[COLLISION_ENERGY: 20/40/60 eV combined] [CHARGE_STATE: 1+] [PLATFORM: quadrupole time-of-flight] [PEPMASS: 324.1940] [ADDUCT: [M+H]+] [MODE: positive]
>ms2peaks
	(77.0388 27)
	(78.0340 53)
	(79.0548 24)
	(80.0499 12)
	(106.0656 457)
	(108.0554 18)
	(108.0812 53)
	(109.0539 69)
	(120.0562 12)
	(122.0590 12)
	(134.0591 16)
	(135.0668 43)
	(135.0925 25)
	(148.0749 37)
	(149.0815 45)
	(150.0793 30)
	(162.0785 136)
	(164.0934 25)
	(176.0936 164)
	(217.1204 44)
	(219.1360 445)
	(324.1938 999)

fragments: 219.1360 C10H15N6+; 217.1204 C10H13N6+; 176.0936 C8H10N5+; 162.0785 C7H8N5+; 135.0668 C6H7N4+; 108.0812 C7H10N+; 106.0656 C7H8N+; 78.0340 C5H4N+
formula: C17H21N7
groups: tertiary amine; aniline nitrogen; pyridine; piperazine; pyrimidine
smiles: Cc1cc(N2CCN(C(C)c3cccnc3)CC2)n2ncnc2n1
